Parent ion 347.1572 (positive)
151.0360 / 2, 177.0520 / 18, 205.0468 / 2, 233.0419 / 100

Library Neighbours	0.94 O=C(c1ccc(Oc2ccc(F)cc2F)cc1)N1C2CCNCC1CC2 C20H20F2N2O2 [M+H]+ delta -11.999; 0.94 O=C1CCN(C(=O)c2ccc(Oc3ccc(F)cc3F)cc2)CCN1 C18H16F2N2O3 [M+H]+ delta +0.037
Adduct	[M+H]+
Neutral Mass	346.1493
Formula	C19H20F2N2O2
Smiles	CNC1CCN(C(=O)c2ccc(Oc3ccc(F)cc3F)cc2)CC1
Name	1-[4-(2,4-difluorophenoxy)benzoyl]-N-methylpiperidin-4-amine
Instrument	Bruker timsTOF Pro 2
Collision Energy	40 eV
Ccs	187.8
